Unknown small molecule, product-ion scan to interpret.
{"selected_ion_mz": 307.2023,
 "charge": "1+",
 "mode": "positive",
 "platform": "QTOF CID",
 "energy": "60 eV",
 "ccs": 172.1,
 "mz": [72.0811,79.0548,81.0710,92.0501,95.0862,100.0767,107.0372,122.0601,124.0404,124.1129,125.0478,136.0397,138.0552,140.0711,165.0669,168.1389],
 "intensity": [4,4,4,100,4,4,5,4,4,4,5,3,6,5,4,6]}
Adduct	[M+H]+
Neutral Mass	306.1943
Precursor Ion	C17H27N2O3+
Fragments	168.1389 C10H18NO+, 138.0552 C7H8NO2+, 92.0501 C6H6N+
Formula	C17H26N2O3
Rdbe	6
Groups	methoxy; tertiary amine; pyridine
Smiles	C1CCCC12COCCN(Cc1nccc(OC)c1OC)C2
